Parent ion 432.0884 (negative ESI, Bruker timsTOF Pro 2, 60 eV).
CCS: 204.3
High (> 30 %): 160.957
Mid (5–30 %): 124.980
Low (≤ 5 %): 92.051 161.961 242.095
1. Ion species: [M-H]-
2. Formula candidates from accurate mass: C10H19F4N3O11 (+0.2 ppm), C21H21Cl2N3O3 (-0.7 ppm), C18H20N5O4PS (-3.9 ppm), C17H14ClF2N9O (-4.9 ppm), C15H19ClF2N7O2P (-8.7 ppm); 258 CHNOPSFCl formulas within 10 ppm
3. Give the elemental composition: C21H21Cl2N3O3
4. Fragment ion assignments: 160.957 C6H3Cl2O-; 124.980 C6H2ClO-
5. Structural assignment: CC(C)c1c(NC(=O)COc2cc(Cl)ccc2Cl)c(=O)n(-c2ccccc2)n1C
